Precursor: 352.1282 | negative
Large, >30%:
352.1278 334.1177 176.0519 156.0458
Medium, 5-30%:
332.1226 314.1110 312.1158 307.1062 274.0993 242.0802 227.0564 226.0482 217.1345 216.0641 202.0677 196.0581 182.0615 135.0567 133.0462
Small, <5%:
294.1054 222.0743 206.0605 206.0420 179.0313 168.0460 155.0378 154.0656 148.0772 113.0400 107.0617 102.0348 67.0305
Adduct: [M-H]-
Formula: C17H18F3N3O2
Rdbe: 9
Smiles: O=C(NC1CC(O)C1n1cccn1)c1ccccc1CCC(F)(F)F
Instrument: Bruker timsTOF Pro 2
Collision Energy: 20/40/60 eV combined
Ccs: 176.2
